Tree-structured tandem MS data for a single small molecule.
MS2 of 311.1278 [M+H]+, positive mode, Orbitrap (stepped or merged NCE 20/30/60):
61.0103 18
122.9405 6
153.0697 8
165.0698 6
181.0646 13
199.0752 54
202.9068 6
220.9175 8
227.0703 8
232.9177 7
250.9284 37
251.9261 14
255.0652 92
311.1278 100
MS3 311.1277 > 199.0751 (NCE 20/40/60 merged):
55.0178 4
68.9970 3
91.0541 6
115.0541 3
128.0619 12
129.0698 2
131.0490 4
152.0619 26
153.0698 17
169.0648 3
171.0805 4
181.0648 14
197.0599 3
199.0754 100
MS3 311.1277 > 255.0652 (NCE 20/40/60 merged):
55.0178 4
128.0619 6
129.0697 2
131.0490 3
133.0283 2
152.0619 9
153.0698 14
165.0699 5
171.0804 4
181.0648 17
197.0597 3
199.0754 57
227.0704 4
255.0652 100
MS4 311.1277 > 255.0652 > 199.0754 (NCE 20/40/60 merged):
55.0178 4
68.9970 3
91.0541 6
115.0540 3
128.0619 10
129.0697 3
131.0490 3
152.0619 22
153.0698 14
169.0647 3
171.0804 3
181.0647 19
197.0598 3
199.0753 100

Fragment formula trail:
C19H19O4+ -(C4H8)-> C15H11O4+ -(C2O2)-> C13H11O2+
{"formula": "C19H18O4", "smiles": "CCCCOc1ccc(-c2cc3ccc(O)cc3oc2=O)cc1"}
